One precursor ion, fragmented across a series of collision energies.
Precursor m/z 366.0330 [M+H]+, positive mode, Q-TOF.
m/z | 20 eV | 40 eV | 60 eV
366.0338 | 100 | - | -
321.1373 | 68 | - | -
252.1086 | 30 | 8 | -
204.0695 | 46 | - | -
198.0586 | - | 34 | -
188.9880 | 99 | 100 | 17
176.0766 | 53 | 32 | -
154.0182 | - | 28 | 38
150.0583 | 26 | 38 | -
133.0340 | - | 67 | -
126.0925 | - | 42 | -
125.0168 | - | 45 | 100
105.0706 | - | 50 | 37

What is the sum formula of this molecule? C14H17Cl2NO4S
Structure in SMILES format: CC(Oc1ccc(Cl)cc1Cl)C(=O)NC1CCS(=O)(=O)CC1
